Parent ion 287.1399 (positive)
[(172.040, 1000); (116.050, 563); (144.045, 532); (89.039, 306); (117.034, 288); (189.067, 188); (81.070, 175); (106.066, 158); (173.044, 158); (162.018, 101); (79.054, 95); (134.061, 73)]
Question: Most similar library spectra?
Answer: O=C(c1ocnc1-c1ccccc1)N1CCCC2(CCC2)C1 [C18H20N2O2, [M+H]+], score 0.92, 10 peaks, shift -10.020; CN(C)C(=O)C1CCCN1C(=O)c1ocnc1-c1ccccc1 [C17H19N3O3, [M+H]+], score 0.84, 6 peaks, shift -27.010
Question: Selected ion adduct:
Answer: [M+H]+
Question: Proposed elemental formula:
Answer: C16H18N2O3
Question: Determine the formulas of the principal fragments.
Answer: 189.067 C10H9N2O2+, 172.040 C10H6NO2+, 144.045 C9H6NO+, 116.050 C8H6N+, 81.070 C6H9+
Question: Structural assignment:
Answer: c1cccc(-c2ncoc2C(=O)NC(C)(CO)C2CC2)c1
Question: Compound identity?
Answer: N-(2-cyclopropyl-1-hydroxypropan-2-yl)-4-phenyl-1,3-oxazole-5-carboxamide
Question: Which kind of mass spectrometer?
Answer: Bruker timsTOF Pro 2
Question: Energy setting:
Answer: 40 eV
Question: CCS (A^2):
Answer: 164.8
